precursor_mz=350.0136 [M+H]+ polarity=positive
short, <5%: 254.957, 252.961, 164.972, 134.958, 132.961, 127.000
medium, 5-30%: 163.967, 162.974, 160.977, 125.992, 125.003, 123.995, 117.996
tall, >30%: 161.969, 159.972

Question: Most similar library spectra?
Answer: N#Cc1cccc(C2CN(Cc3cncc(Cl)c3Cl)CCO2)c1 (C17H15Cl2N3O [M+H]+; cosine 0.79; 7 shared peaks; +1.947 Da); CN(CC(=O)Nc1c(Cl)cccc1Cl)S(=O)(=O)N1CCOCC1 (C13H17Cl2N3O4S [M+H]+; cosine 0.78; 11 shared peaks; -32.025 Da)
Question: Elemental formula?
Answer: C12H13Cl2N3O3S
Question: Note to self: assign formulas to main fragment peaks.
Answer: 252.961 C7H7Cl2N2O2S+; 159.972 C6H4Cl2N+; 123.995 C6H3ClN+; 117.996 C3H4NO2S+
Question: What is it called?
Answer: N-[(3,5-dichloropyridin-2-yl)methyl]-N,3,5-trimethyl-1,2-oxazole-4-sulfonamide
Question: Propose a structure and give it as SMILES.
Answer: Cc1noc(C)c1S(=O)(=O)N(C)Cc1ncc(Cl)cc1Cl
Question: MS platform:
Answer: Bruker timsTOF Pro 2
Question: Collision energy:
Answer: 40 eV
Question: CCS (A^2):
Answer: 171.8
